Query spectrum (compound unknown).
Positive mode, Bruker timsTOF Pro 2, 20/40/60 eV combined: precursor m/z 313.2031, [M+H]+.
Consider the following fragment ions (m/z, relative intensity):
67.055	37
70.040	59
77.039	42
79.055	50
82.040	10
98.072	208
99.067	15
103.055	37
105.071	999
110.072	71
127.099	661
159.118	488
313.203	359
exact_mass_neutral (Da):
312.1950
Precursor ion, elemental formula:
C18H25N4O+
Identify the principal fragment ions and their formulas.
159.118 C12H15+, 127.099 C5H11N4+, 105.071 C8H9+
Annotation, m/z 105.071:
C8H9+
Single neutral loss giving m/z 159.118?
C6H10N4O
Any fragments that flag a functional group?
77.039 = phenyl
What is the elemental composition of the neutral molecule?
C18H24N4O
Degree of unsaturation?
9
functional_groups:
amide; benzene ring
Can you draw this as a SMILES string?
CCn1cnnc1CNC(=O)C1(c2cccc(C)c2)CCCC1
Exam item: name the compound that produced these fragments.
N-[(4-ethyl-4H-1,2,4-triazol-3-yl)methyl]-1-(3-methylphenyl)cyclopentane-1-carboxamide
